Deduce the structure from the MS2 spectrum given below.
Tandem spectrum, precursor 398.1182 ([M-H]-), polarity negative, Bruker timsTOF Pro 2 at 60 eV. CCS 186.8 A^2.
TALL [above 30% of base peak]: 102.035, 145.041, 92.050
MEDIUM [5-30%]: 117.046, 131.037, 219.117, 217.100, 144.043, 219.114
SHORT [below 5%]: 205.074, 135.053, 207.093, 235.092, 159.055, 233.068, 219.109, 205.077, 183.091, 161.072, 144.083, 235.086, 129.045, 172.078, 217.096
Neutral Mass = 399.1253
Precursor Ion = C20H20N3O4S-
Fragments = 235.092 C12H15N2OS-, 219.114 C12H15N2O2-, 159.055 C9H7N2O-, 145.041 C8H5N2O-, 117.046 C7H5N2-, 102.035 C7H4N-, 92.050 C6H6N-
Formula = C20H21N3O4S
Rdbe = 12
Groups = amide; aniline nitrogen; nitrile; sulfonamide; benzene ring
Name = 2-[(4-cyanophenyl)methanesulfonamido]-N-[(oxolan-2-yl)methyl]benzamide
Smiles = N#Cc1ccc(CS(=O)(=O)Nc2ccccc2C(=O)NCC2CCCO2)cc1
